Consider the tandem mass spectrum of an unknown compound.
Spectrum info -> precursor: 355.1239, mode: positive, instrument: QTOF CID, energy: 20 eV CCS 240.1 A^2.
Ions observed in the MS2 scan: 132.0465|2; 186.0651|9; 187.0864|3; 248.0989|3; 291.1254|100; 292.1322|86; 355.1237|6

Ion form [M+H]+; neutral M computed as 355.1239 - 1.0073 = 354.1166.
Taking C18H18N4O2S from the 95 candidates at 10 ppm (+4.5 ppm error, RDBE 12).
Going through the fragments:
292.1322 C17H16N4O+, loss of CH3OS
291.1254 C17H15N4O+, loss of CH4OS
186.0651 C10H8N3O+, loss of C8H11NOS
Cleavage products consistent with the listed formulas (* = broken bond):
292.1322 *Cc1cccc(NC(=O)c2cnn(-c3ccccn3)c2C)c1
291.1254 *Cc1cccc(NC(=O)c2cnn(-c3ccccn3)c2C)c1
186.0651 *C(=O)c1cnn(-c2ccccn2)c1C
Note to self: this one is Cc1c(C(=O)Nc2cccc(CS(C)=O)c2)cnn1-c1ccccn1, C18H18N4O2S.
